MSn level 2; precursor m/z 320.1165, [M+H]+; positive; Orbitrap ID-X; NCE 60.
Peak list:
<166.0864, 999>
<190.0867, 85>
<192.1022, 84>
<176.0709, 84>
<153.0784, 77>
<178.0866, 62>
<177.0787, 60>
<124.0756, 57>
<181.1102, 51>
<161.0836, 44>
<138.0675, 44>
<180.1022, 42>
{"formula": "C13H21NO6S", "name": "DAOS", "smiles": "CCN(CC(O)CS(=O)(=O)O)c1cc(OC)cc(OC)c1"}
